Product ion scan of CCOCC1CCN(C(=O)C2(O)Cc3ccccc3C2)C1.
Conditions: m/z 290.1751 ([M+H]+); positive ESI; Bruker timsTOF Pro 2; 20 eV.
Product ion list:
MZ 84.081; intensity 9
MZ 110.060; intensity 5
MZ 112.076; intensity 27
MZ 128.071; intensity 11
MZ 130.123; intensity 18
MZ 143.050; intensity 9
MZ 156.103; intensity 100
MZ 290.175; intensity 39
CCS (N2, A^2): 166.2
